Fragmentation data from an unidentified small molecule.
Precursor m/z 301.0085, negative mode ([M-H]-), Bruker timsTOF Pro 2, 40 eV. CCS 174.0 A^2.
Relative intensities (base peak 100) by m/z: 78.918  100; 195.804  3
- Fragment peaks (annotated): 78.918 Br-
- Which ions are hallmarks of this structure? 78.918 = bromide
- Which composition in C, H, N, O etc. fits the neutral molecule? C13H11BrN4
- DBE: 10
- Can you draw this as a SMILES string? Nc1ccc2[nH]c(Cc3cccc(Br)c3)nc2n1
- Name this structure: 2-[(3-bromophenyl)methyl]-1H-imidazo[4,5-b]pyridin-5-amine
